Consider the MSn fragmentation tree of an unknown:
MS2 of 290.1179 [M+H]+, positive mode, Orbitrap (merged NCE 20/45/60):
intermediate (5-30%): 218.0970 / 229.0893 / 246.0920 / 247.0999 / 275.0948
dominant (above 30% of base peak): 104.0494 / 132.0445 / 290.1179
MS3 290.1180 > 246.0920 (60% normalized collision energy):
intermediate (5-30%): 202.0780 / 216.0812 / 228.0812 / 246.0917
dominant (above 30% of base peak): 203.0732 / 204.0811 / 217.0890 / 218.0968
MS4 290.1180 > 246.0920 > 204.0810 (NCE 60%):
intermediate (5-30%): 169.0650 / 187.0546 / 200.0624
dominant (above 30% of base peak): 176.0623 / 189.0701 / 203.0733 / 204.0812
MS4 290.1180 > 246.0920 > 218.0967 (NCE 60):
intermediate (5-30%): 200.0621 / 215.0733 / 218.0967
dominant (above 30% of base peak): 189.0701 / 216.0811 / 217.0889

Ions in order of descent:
C19H16NO2+ -(C2H4O)-> C17H12NO+ -(C2H2O)-> C15H10N+
C19H16NO2+ -(C2H4O)-> C17H12NO+ -(CO)-> C16H12N+
- Predicted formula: C19H15NO2
- SMILES: COc1ccc2cc(C(=O)C=Cc3cccnc3)ccc2c1
